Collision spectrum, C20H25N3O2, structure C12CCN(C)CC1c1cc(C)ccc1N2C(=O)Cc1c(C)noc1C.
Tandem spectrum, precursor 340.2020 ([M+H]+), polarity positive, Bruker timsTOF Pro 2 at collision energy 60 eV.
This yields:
(68.0497 96)
(110.0606 45)
(120.0812 34)
(128.0622 12)
(130.0658 33)
(131.0734 37)
(132.0803 24)
(143.0739 30)
(144.0815 100)
(145.0888 58)
(156.0811 15)
(157.0892 35)
(158.0970 54)
(160.1127 40)
(170.0974 20)
(172.1127 26)
